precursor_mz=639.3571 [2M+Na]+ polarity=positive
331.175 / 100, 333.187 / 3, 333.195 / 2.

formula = C15H24N4O3
fragments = 331.175 C15H24N4NaO3+
instrument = Bruker timsTOF Pro 2
collision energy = 20 eV
ccs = 232.6
